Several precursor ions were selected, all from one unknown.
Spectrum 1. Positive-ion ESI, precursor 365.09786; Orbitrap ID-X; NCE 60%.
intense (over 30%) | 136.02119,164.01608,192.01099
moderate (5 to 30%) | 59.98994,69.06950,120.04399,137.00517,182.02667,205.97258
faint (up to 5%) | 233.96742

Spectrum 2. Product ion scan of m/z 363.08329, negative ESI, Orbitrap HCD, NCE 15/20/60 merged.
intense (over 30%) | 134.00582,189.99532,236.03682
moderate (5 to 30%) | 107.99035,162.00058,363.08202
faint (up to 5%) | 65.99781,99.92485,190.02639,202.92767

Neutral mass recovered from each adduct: 364.0906 from 365.09786 as [M+H]+, 364.0906 from 363.08329 as [M-H]-.
Formula: C17H20N2O3S2
Fragments: from the [M+H]+ precursor, 192.01099 C9H6NO2S+, 164.01608 C8H6NOS+, 136.02119 C7H6NS+, 69.06950 C5H9+, 59.98994 CH2NS+
Smiles: CCOC(=O)c1c(-c2ccco2)csc1NC(=S)NC1CCCC1
